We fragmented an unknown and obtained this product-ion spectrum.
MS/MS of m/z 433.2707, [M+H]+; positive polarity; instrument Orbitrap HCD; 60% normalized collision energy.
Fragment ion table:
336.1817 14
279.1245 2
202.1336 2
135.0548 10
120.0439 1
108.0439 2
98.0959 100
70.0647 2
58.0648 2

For [M+H]+ the neutral molecule weighs 433.2707 - 1.0073 = 432.2634.
For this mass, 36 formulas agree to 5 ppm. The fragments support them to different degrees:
C17H36N8O3S +0.7 ppm, 97%
C25H32N6O -0.8 ppm, 100%
C24H36N2O5 +2.3 ppm, 97%
C25H32N6O accounts for m/z 202.1336 as C12H16N3+, something the runner-up C24H36N2O5 cannot do.
Fragment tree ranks C25H32N6O first (-0.8 ppm, RDBE 13).
Going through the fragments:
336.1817 C19H22N5O+, loss of C6H11N
98.0959 C6H12N+, loss of C19H21N5O
The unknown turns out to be MELK-8a; its formula is C25H32N6O and its SMILES is c1(N2CCN(C)CC2)ccc(-n2cc(-c3ccncc3OCC3CCNCC3)cn2)cc1.
